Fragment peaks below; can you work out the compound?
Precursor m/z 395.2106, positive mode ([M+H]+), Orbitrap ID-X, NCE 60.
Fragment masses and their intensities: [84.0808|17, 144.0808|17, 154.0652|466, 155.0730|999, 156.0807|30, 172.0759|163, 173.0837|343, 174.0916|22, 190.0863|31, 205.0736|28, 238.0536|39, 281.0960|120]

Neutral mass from [M+H]+: 395.2106 - 1.0073 = 394.2033 Da.
There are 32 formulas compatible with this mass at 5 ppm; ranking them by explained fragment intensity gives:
C19H30N4O3S -1.4 ppm, 100%
C19H28ClFN6 -3.7 ppm, 99%
C17H24F2N8O -2.0 ppm, 97%
C27H26N2O -3.0 ppm, 97%
Taking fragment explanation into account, C19H30N4O3S ranks highest (-1.4 ppm; RDBE 7).
Taking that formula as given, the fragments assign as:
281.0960 C13H17N2O3S+, loss of C6H14N2
238.0536 C11H12NO3S+, loss of C8H19N3
173.0837 C11H11NO+, loss of C8H20N3O2S
172.0759 C11H10NO+, loss of C8H21N3O2S
156.0807 C11H10N+, loss of C8H21N3O3S
154.0652 C11H8N+, loss of C8H23N3O3S
Cleavage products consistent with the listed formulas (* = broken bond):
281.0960 *C(=O)c1cc(S(=O)(=O)N(C)C)ccc1N1CCCC1
238.0536 *C(=O)c1cc(S(*)(=O)=O)ccc1N1CCCC1
173.0837 *C(=O)c1cc(*)ccc1N1CCCC1
172.0759 *C(=O)c1cc(*)ccc1N1CCCC1
Confirmed: CNC1CCCN(C(=O)c2cc(S(=O)(=O)N(C)C)ccc2N2CCCC2)C1 (C19H30N4O3S).
